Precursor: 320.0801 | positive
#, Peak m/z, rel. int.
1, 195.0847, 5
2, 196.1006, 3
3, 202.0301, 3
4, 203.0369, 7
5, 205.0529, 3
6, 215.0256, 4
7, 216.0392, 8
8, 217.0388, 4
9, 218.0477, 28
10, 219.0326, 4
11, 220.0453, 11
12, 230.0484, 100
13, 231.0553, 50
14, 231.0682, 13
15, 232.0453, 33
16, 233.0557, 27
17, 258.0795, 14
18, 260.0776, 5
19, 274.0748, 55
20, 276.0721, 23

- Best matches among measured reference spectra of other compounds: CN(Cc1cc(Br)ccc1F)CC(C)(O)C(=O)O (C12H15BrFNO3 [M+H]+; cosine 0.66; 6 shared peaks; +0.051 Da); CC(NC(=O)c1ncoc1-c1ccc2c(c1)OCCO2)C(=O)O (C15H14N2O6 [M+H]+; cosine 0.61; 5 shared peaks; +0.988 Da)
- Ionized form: [M+H]+
- Possible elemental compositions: C16H9F4N3 (-1.4 ppm), C15H14ClN3O3 (+1.4 ppm), C11H15FN3O5P (-1.6 ppm), C14H19Cl2NO3 (-4.3 ppm); 69 CHNOPSFCl formulas within 10 ppm
- From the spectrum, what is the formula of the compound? C15H14ClN3O3
- Parent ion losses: CH2O2 (formic acid (or H2O + CO)) to 274.0748
- Substructures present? carboxylic acid, alcohol, nitrile, benzene ring, pyridine, aryl chloride
- Identify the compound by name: 3-[(8-chloro-3-cyano-6-methylquinolin-4-yl)amino]-2-hydroxy-2-methylpropanoic acid
- Best-matching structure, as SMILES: Cc1cc(Cl)c2ncc(C#N)c(NCC(C)(O)C(=O)O)c2c1
- Which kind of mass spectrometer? Bruker timsTOF Pro 2
- Collision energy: 40 eV
- Collision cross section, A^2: 171.0
